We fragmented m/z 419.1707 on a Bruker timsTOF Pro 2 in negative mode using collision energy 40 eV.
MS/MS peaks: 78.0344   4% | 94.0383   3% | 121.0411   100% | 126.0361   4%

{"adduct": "[M-H]-", "neutral_mass": "420.1773", "formula": "C21H23F3N4O2", "fragments": "121.0411 C6H5N2O-, 78.0344 C5H4N-", "rdbe": "11", "smiles": "O=C(NCCC(=O)N1CCN(Cc2cccc(C(F)(F)F)c2)CC1)c1ccncc1", "name": "N-[3-oxo-3-(4-{[3-(trifluoromethyl)phenyl]methyl}piperazin-1-yl)propyl]pyridine-4-carboxamide"}
